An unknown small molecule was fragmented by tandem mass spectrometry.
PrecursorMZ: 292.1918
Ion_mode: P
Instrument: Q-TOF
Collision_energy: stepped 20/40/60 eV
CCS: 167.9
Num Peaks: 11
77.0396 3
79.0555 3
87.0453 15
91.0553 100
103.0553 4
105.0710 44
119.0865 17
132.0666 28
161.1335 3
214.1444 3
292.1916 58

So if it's [M+H]+, the molecule itself is 292.1918 - 1.0073 = 291.1845 Da.
Formula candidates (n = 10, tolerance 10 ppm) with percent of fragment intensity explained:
C17H25NO3 +3.7 ppm, 100%
C15H22FN5 -4.8 ppm, 79%
C11H26N5O2P +7.3 ppm, 23%
Evidence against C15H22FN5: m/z 87.0453 is matched only by C4H7O2+ from C17H25NO3.
Formula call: C17H25NO3 | +3.7 ppm | RDBE 6
Assigned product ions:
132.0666 C5H10NO3+, loss of C12H16
119.0865 C9H11+, loss of C8H15NO3
87.0453 C4H7O2+, loss of C13H19NO
79.0555 C6H7+, loss of C11H19NO3
77.0396 C6H5+, loss of C11H21NO3; phenyl
Portions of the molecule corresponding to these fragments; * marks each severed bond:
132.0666 *NC(=O)C1COCCO1
87.0453 *C1COCCO1
79.0555 *c1ccccc1
77.0396 *c1ccccc1
Name: N-(2-ethyl-2-phenylbutyl)-1,4-dioxane-2-carboxamide; Formula: C17H25NO3; SMILES: CCC(CC)(CNC(=O)C1COCCO1)c1ccccc1
